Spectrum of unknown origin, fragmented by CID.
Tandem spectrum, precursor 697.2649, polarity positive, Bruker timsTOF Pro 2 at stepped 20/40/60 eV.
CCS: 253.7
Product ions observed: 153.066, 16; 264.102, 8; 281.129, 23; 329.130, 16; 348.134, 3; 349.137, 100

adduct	[2M+H]+
formula	C18H18F2N2O3
smiles	Cn1ccc(C(=O)NC2CCCc3cc(OC(F)F)ccc32)cc1=O
